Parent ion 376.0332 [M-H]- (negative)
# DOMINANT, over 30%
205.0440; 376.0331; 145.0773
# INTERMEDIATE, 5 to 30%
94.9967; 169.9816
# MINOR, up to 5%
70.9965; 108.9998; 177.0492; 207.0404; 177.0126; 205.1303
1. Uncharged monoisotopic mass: 377.0401
2. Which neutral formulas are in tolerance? C17H13ClFN3O2S (+1.0 ppm), C11H8F4N7O2P (-2.2 ppm), C15H9F2N5O3S (+2.8 ppm), C17H10ClF2N3O3 (+6.9 ppm); 170 CHNOPSFCl formulas within 10 ppm
3. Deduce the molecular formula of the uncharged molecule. C17H13ClFN3O2S
4. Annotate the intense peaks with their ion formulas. 205.0440 C10H9N2OS-; 169.9816 C7H2ClFNO-
5. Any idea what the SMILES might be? Cc1c(C(=O)Nc2ccc(F)c(Cl)c2)sc2nc3n(c(=O)c12)CCC3
6. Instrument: Bruker timsTOF Pro 2
7. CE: 20/40/60 eV combined
8. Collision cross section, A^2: 189.2
